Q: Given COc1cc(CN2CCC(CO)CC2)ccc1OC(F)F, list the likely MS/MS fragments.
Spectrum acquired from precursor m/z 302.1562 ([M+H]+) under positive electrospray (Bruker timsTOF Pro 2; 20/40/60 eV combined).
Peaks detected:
302.157,0.38
187.058,0.51
137.061,1.00
122.037,0.17
94.042,0.10
Collision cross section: 170.2
